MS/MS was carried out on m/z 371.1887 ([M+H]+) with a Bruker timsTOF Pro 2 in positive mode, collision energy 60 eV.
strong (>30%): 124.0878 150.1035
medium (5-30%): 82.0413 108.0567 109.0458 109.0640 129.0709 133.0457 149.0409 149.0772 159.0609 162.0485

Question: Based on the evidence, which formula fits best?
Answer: C20H23FN4O2
Question: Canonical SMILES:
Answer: CC(NC(=O)C1CC12CCOc1ccc(F)cc12)c1nnc2n1CCCC2
